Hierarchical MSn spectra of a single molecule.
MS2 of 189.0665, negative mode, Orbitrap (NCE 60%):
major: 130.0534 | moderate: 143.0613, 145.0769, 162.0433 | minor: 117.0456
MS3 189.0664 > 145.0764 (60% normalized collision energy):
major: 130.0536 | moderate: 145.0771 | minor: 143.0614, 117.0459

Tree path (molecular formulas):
C10H9N2O2- -(CO2)-> C9H9N2-
Which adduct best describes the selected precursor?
[M-H]-
Empirical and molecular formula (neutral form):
C10H10N2O2
Structure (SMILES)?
O=C(O)CCc1nc2ccccc2[nH]1
Library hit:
Procodazole
